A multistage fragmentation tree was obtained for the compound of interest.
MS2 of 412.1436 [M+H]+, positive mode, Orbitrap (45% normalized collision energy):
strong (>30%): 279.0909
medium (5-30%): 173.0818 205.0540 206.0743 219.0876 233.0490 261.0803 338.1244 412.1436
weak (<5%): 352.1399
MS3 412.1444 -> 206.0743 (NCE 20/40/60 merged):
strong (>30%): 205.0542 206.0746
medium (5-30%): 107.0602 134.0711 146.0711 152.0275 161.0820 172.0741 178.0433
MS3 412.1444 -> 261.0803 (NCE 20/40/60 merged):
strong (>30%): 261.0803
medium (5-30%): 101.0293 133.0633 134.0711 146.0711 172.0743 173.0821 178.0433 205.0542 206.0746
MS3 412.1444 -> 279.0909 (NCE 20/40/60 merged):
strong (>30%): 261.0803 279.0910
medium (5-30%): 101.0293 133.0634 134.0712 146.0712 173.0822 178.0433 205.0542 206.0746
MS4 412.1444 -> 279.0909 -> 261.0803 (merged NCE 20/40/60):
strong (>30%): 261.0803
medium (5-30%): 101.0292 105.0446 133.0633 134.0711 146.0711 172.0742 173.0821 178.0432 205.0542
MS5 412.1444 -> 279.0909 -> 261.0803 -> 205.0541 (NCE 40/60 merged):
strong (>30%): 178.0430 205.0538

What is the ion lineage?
C20H22N5O3S+ -(C8H9NO2)-> C12H13N4OS+
- Top-ranked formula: C20H21N5O3S
- Give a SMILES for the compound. Cc1cn2nc(C(=O)Nc3ccc4c(c3)OCCO4)cc2c(N2CCSCC2)n1
